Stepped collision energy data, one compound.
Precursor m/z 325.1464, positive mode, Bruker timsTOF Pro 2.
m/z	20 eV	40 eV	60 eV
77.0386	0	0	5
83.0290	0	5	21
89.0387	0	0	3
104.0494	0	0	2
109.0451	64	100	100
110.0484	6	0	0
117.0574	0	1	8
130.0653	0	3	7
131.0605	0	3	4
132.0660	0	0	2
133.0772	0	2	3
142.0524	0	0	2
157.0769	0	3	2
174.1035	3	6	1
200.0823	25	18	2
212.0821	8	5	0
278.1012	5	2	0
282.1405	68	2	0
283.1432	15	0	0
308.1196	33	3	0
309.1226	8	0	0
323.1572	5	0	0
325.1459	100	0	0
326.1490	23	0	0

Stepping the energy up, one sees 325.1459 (C18H18FN4O+) lose its lead to 109.0451 (C7H6F+).
adduct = [M+H]+
formula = C18H17FN4O
smiles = Cc1cc(NC(=O)NCc2ccc(F)cc2)nn1-c1ccccc1
